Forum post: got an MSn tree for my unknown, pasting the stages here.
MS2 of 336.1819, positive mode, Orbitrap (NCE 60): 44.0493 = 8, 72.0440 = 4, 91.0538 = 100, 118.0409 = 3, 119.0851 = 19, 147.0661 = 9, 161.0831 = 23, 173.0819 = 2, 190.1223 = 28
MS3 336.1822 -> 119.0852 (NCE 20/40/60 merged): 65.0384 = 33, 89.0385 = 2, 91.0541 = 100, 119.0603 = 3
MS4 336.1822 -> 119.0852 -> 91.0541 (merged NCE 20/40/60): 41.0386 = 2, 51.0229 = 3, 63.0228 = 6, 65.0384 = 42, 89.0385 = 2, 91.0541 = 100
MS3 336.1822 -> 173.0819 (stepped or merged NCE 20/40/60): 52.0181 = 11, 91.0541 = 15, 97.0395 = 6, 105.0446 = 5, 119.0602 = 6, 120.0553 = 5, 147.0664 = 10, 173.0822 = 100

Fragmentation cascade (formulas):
C19H22N5O+ -(C10H11N5O)-> C9H11+ -(C2H4)-> C7H7+
C19H22N5O+ -(C10H13NO)-> C9H9N4+
Which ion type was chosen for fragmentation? [M+H]+. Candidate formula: C19H21N5O. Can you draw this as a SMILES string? CCC(C(=O)NCCn1ccc(-c2cnccn2)n1)c1ccccc1.
